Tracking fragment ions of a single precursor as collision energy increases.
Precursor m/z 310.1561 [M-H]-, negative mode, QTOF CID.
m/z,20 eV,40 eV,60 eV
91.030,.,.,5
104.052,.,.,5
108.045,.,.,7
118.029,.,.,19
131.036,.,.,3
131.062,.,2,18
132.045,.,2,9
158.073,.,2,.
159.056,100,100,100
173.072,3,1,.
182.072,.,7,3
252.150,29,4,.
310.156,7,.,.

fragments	252.150 C16H18N3-, 159.056 C9H7N2O-, 131.062 C8H7N2-, 118.029 C7H4NO-
formula	C18H21N3O2
smiles	O=C(COc1cccc(-n2ccnc2)c1)NC(C1CC1)C1CC1
